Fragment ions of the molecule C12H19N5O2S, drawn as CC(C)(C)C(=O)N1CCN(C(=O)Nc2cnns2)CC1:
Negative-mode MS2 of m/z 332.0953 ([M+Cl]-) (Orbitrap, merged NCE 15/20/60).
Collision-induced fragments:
>30%: 70.983 296.119 [C12H18N5O2S-]
5-30%: 41.998 [CNO-] 268.112
<5%: 100.076
